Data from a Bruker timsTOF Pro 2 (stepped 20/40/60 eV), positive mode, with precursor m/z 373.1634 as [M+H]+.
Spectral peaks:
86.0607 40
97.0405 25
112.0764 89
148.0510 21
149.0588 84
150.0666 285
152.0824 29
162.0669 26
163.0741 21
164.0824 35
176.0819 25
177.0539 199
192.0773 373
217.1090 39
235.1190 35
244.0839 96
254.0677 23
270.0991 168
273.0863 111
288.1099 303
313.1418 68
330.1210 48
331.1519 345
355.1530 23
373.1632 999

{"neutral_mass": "372.1546", "precursor_ion": "C17H21N6O4+", "fragments": "331.1519 C15H19N6O3+; 313.1418 C15H17N6O2+; 288.1099 C13H14N5O3+; 270.0991 C13H12N5O2+; 244.0839 C11H10N5O2+; 192.0773 C9H10N3O2+; 150.0666 C7H8N3O+; 112.0764 C6H10NO+", "neutral_losses": "C2H2O (ketene) to 331.1519", "formula": "C17H20N6O4", "rdbe": "11", "groups": "amide, methoxy, pyridine, piperazine, pyrimidine", "smiles": "COc1ccc(NC(=O)c2cc(O)ncn2)c(N2CCN(C(C)=O)CC2)n1"}
